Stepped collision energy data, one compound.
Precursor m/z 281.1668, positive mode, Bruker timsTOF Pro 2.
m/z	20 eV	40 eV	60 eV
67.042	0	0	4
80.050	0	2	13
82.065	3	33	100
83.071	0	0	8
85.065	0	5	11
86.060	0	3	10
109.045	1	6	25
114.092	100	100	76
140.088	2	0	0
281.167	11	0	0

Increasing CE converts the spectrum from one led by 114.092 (C6H12NO+) to one led by 82.065 (C5H8N+).
What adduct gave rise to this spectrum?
[M+H]+
Determine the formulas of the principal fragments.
114.092 C6H12NO+; 109.045 C7H6F+; 86.060 C4H8NO+; 85.065 C5H9O+; 82.065 C5H8N+; 80.050 C5H6N+
Which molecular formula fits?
C15H21FN2O2
Identify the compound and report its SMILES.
COCC1(C(=O)N(C)Cc2ccccc2F)CCCN1
Molecule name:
N-[(2-fluorophenyl)methyl]-2-(methoxymethyl)-N-methylpyrrolidine-2-carboxamide
